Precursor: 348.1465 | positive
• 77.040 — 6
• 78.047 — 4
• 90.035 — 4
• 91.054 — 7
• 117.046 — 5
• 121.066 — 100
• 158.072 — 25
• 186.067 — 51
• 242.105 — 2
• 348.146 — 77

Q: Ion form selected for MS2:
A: [M+H]+
Q: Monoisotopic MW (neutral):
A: 347.1382
Q: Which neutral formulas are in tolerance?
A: C19H17N5O2 (+2.9 ppm), C13H19F2N5O4 (-3.7 ppm), C15H23ClFN3O3 (-5.7 ppm); 63 CHNOPSFCl formulas within 10 ppm
Q: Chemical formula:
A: C19H17N5O2
Q: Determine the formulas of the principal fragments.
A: 158.072 C9H8N3+; 121.066 C8H9O+; 91.054 C7H7+
Q: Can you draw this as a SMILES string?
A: O(C)c1ccc(Cc2noc(-c3ccc(-c4nnc(C)[nH]4)cc3)n2)cc1
Q: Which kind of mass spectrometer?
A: Bruker timsTOF Pro 2
Q: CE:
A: stepped 20/40/60 eV
Q: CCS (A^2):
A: 201.6
